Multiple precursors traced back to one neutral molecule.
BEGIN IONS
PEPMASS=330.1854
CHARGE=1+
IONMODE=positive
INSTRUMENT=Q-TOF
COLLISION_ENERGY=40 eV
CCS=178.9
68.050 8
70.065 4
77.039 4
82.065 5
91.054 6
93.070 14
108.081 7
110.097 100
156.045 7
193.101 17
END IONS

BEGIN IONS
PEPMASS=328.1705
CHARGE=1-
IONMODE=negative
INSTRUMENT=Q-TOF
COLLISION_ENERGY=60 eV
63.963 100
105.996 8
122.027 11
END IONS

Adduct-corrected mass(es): 329.1781 from 330.1854 as [M+H]+; 329.1778 from 328.1705 as [M-H]-.
{"formula": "C15H27N3O3S", "fragments": "from the [M+H]+ precursor, 110.097 C7H12N+; 108.081 C7H10N+; 93.070 C7H9+; 91.054 C7H7+; 68.050 C4H6N+", "smiles": "CC(C)NS(=O)(=O)C1CCN(C(=O)C2CCC(C3CC3)N2)C1"}
